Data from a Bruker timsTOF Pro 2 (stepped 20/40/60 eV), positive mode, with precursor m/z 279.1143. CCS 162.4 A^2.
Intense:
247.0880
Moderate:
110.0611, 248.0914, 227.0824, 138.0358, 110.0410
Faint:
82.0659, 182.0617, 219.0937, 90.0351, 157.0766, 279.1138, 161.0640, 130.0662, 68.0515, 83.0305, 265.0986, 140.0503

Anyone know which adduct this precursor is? [M+H]+. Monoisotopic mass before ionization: 278.1067. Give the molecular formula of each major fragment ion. 247.0880 C13H12FN2O2+; 138.0358 C7H5FNO+; 110.0410 C6H5FN+. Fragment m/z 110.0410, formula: C6H5FN+. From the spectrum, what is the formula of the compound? C14H15FN2O3. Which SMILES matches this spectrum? COC(=O)c1ccc(F)c(NCc2c(C)noc2C)c1.
